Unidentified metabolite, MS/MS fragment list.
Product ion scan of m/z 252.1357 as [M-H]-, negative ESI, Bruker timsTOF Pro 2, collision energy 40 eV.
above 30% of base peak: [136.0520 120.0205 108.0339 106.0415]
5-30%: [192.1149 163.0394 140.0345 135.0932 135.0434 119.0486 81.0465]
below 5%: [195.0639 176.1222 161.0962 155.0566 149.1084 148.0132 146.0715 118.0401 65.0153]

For [M-H]- the neutral molecule weighs 252.1357 + 1.0073 = 253.1430.
Of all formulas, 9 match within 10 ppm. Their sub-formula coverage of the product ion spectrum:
C12H19N3O3 +1.3 ppm, 90%
C9H20FN3O4 -3.2 ppm, 80%
C7H20ClN7O +4.7 ppm, 78%
C10H24NO4P -5.2 ppm, 81%
m/z 155.0566 is explained by C12H19N3O3 as C7H9NO3-; no subformula of C10H24NO4P matches it.
We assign C12H19N3O3, which fits the MS/MS peaks best (+1.3 ppm; RDBE = 5).
Main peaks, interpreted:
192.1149 C10H14N3O-, loss of C2H4O2
136.0520 C6H6N3O-, loss of C6H12O2
108.0339 C5H4N2O-, loss of C7H14NO2
106.0415 C5H4N3-, loss of C7H14O3
81.0465 C4H5N2-, loss of C8H13NO3
65.0153 C3HN2-, loss of C9H17NO3
Substructure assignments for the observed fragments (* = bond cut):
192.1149 *C(NC(=O)c1cc(C)n[nH]1)C(C)(C)C
136.0520 *C(*)NC(=O)c1cc(C)n[nH]1
108.0339 *C(=O)c1cc(C)n[nH]1
81.0465 *c1cc(C)n[nH]1
Verdict: COC(=O)C(NC(=O)c1cc(C)n[nH]1)C(C)(C)C (formula C12H19N3O3).
